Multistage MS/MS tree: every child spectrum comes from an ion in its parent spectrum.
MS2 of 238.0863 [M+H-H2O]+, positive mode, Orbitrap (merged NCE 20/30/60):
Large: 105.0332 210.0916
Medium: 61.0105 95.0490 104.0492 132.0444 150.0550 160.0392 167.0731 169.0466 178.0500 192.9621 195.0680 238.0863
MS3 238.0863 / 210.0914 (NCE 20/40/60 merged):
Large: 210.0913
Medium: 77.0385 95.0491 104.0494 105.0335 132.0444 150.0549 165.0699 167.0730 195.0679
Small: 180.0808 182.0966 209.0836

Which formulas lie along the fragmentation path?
C15H12NO2+, minus CO gives C14H12NO+
Question: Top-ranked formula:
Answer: C15H13NO3
Question: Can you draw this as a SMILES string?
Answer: C(=O)(c1ccccc1)c1cccc(CC(=O)O)c1N
Question: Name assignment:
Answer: Amfenac
